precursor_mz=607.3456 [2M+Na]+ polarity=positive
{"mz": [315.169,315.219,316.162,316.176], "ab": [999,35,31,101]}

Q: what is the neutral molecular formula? C16H24N2O3. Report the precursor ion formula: C32H48N4NaO6+. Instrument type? Bruker timsTOF Pro 2. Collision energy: 60 eV. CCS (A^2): 244.4.
